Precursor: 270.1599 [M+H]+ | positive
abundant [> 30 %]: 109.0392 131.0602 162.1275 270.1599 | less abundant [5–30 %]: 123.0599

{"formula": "C16H19N3O", "groups": "amide; benzene ring; piperidine; pyrazole", "smiles": "Cc1[nH]ncc1C(=O)N1CCC(c2ccccc2)CC1", "name": "1-(5-methyl-1H-pyrazole-4-carbonyl)-4-phenylpiperidine", "instrument": "Orbitrap ID-X", "collision_energy": "30% (normalized)"}
